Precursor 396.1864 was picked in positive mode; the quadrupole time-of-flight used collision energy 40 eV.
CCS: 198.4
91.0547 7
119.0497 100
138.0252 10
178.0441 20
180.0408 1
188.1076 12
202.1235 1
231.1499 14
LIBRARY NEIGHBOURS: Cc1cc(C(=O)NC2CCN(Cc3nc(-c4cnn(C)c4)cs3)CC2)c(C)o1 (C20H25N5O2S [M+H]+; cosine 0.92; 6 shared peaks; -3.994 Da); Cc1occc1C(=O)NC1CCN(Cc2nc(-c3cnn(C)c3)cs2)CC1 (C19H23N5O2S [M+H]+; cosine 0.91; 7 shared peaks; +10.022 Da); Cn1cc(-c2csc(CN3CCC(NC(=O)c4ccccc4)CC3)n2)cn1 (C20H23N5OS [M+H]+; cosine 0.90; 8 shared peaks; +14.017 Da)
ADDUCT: [M+H]+
NEUTRAL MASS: 395.1780
FORMULA: C21H25N5OS
FRAGMENTS: 231.1499 C14H19N2O+; 188.1076 C12H14NO+; 178.0441 C8H8N3S+; 138.0252 C6H6N2S+; 119.0497 C8H7O+; 91.0547 C7H7+
RDBE: 12
SMILES: Cc1ccccc1C(=O)NC1CCN(Cc2nc(-c3cnn(C)c3)cs2)CC1
